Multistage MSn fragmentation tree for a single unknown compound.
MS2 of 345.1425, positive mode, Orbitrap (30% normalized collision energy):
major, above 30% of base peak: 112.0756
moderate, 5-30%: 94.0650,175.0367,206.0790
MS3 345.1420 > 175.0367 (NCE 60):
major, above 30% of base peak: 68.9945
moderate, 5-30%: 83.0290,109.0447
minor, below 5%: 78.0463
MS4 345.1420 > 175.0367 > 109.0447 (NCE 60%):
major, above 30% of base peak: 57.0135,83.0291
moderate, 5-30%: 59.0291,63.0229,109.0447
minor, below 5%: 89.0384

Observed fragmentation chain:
C16H20F3N2O3+ -(C8H14N2O2)-> C8H6F3O+
Q: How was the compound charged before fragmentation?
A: [M+H]+
Q: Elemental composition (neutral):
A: C16H19F3N2O3
Q: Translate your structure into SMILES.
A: CN(Cc1ccc(OC(F)(F)F)cc1)C(=O)C1CC2OCCC2N1
